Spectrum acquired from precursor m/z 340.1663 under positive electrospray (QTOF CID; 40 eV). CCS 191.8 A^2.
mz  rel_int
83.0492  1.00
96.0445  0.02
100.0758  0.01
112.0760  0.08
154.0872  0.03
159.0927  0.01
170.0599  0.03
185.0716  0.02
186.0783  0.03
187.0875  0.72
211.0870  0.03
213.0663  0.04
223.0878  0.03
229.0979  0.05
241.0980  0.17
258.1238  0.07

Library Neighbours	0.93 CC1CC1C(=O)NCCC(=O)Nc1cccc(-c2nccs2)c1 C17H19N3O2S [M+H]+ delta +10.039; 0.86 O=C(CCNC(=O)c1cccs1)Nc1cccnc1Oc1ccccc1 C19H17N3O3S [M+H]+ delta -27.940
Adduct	[M+H]+
Neutral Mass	339.1583
Formula	C19H21N3O3
Fragments	241.0980 C14H13N2O2+; 187.0875 C11H11N2O+; 83.0492 C5H7O+
Rdbe	11
Groups	amide, benzene ring, pyridine
Smiles	CC1CC1C(=O)NCCC(=O)Nc1cccc(Oc2ccncc2)c1
